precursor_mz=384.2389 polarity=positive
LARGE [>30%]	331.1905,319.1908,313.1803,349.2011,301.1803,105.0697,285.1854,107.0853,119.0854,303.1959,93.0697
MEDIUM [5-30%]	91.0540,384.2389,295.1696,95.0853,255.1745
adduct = [M+NH4]+
formula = C20H30O6
class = Organoheterocyclic compounds > Dihydrofurans > Furanones
name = challenge-230
smiles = CC1CCC2(C)C(CC(O)C(O)C23CO3)C1(C)CCC1=CC(O)OC1=O
instrument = Orbitrap ID-X
collision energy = NCE 15/20/60 merged
